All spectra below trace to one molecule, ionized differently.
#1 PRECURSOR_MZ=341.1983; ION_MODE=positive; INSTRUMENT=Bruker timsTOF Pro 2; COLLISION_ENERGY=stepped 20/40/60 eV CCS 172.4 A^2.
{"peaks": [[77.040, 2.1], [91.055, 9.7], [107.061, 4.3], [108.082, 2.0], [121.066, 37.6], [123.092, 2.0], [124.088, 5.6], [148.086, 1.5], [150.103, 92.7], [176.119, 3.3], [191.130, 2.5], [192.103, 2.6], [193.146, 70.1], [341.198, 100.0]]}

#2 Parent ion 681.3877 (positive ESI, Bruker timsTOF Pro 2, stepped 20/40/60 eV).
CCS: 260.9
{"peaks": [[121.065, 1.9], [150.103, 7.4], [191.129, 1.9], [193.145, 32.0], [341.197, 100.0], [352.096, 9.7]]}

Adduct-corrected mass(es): 340.1910 from 341.1983 as [M+H]+, 340.1902 from 681.3877 as [2M+H]+.
Formula: C19H24N4O2
Fragments: from the [2M+H]+ precursor, 341.197 C19H25N4O2+, 193.145 C10H17N4+, 150.103 C8H12N3+
Smiles: COc1cccc(CC(=O)N2CCN(c3ncc(C)c(C)n3)CC2)c1
